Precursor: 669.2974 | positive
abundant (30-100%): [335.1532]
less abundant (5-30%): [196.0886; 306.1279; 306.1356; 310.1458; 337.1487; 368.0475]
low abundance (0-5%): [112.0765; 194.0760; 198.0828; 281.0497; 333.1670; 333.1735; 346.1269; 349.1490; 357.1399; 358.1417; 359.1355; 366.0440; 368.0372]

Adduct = [2M+H]+
Formula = C18H23ClN2O2
Precursor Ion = C36H47Cl2N4O4+
Fragments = 196.0886 C11H15ClN+
Rdbe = 8
Groups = amide, lactam, benzene ring, piperidine, aryl chloride
Smiles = CC1(C(=O)N2CCC(c3cccc(Cl)c3)CC2)CCC(=O)NC1
Instrument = Bruker timsTOF Pro 2
Collision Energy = 40 eV
Ccs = 244.3
